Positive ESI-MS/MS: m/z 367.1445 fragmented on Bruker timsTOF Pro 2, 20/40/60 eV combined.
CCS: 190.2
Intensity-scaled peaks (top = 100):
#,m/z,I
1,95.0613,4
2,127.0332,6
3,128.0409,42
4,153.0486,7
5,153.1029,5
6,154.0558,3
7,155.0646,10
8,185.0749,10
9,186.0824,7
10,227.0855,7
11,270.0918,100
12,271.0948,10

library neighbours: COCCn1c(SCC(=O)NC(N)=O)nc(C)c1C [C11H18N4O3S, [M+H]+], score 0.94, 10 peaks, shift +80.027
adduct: [M+H]+
candidate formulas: C15H27ClN2O4S (-2.1 ppm), C16H22N4O4S (+2.9 ppm), C13H26N4O4S2 (-6.3 ppm), C21H22N2O2S (-8.1 ppm), C16H25F2O5P (-9.7 ppm); 96 CHNOPSFCl formulas within 10 ppm
formula: C16H22N4O4S
fragments: 270.0918 C11H16N3O3S+; 186.0824 C8H14N2OS+; 185.0749 C8H13N2OS+; 155.0646 C7H11N2S+; 128.0409 C5H8N2S+
smiles: Cc1nc(SCC(=O)NC(=O)NCc2ccco2)n(CCOC)c1C
name: 1-[(furan-2-yl)methyl]-3-(2-{[1-(2-methoxyethyl)-4,5-dimethyl-1H-imidazol-2-yl]sulfanyl}acetyl)urea
